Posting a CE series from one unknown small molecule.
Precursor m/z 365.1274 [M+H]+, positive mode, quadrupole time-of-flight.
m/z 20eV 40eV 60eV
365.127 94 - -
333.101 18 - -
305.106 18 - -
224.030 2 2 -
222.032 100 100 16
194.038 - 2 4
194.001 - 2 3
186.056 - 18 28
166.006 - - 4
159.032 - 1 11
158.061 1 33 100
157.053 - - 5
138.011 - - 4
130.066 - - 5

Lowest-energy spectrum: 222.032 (C11H9ClNO2+) on top. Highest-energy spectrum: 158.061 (C10H8NO+) on top.
Give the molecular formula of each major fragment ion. 333.101 C17H18ClN2O3+, 305.106 C16H18ClN2O2+, 222.032 C11H9ClNO2+, 186.056 C11H8NO2+, 158.061 C10H8NO+
Anyone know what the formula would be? C18H21ClN2O4
Compound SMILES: COC(=O)C1CCN(C(=O)c2ccc(Cl)c(N3CCCC3=O)c2)CC1
Name: methyl 1-[4-chloro-3-(2-oxopyrrolidin-1-yl)benzoyl]piperidine-4-carboxylate
